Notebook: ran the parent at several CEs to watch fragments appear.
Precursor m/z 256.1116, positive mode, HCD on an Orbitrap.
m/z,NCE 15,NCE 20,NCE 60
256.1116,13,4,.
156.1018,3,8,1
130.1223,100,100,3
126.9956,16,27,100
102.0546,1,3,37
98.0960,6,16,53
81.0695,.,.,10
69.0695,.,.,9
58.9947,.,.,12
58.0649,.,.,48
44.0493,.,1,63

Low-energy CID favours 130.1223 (C7H16NO+), whereas high-energy CID favours 126.9956 (C4H3N2OS+).
1. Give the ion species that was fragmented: [M+H]+
2. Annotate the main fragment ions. 130.1223 C7H16NO+, 126.9956 C4H3N2OS+, 98.0960 C6H12N+, 81.0695 C6H9+, 58.0649 C3H8N+, 44.0493 C2H6N+
3. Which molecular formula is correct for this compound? C11H17N3O2S
4. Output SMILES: COC1CCCN(C(=O)Nc2nccs2)CC1
